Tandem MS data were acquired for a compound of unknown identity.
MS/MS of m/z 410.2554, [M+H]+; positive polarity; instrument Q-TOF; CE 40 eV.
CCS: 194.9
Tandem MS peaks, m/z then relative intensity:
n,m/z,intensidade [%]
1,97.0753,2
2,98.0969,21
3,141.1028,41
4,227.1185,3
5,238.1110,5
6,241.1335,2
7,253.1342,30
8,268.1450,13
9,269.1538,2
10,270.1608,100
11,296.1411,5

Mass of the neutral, [M+H]+ basis: 410.2554 - 1.0073 = 409.2481 Da
Exam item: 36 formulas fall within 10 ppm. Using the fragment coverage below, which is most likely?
C15H33ClFN9O +0.1 ppm, 97%
C23H31N5O2 +0.9 ppm, 100%
C15H35N7O4S +2.4 ppm, 95%
C18H32ClN9 +2.9 ppm, 100%
C18H29F2N9 -8.0 ppm, 97%
Peak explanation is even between C23H31N5O2 and C18H32ClN9. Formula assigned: C23H31N5O2 (+0.9 ppm, RDBE 11).
Peak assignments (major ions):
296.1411 C17H18N3O2+, loss of C6H14N2
270.1608 C16H20N3O+, loss of C7H12N2O
268.1450 C16H18N3O+, loss of C7H14N2O
253.1342 C16H17N2O+, loss of C7H15N3O
227.1185 C14H15N2O+, loss of C9H17N3O
141.1028 C7H13N2O+, loss of C16H19N3O
98.0969 C6H12N+, loss of C17H20N4O2
Fragment-to-structure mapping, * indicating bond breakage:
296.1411 *C(=O)N1CCC(c2nccc(-c3ccccc3OC)n2)CC1
270.1608 *N1CCC(c2nccc(-c3ccccc3OC)n2)CC1
268.1450 *N1CCC(c2nccc(-c3ccccc3OC)n2)CC1
253.1342 *CCC(CC*)c1nccc(-c2ccccc2OC)n1
The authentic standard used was N-(azepan-3-yl)-4-[4-(2-methoxyphenyl)pyrimidin-2-yl]piperidine-1-carboxamide, C23H31N5O2, SMILES COc1ccccc1-c1ccnc(C2CCN(C(=O)NC3CCCCNC3)CC2)n1.
